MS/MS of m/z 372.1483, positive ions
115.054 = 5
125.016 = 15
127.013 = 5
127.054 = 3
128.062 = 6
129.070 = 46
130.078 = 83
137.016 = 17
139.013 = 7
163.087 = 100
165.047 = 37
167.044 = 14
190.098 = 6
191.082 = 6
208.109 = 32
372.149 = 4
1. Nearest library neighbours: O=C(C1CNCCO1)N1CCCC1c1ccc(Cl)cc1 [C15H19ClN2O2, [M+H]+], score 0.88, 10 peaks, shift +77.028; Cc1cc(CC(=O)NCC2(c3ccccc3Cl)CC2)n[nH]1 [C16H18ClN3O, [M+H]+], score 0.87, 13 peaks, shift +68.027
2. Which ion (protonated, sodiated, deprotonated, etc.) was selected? [M+H]+
3. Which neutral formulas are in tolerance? C20H22ClN3O2 (+2.6 ppm), C15H22ClF4N3O (+6.1 ppm), C13H21N7O4S (+9.3 ppm); 78 CHNOPSFCl formulas within 10 ppm
4. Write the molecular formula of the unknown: C20H22ClN3O2
5. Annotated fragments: 208.109 C10H14N3O2+, 165.047 C10H10Cl+, 163.087 C9H11N2O+, 130.078 C10H10+, 129.070 C10H9+
6. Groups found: amide; benzene ring; pyridine; morpholine; aryl chloride
7. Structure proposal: O=C(NCC1(c2ccccc2Cl)CC1)c1cc(N2CCOCC2)ccn1
8. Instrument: Bruker timsTOF Pro 2
9. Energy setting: 40 eV
10. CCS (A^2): 187.9
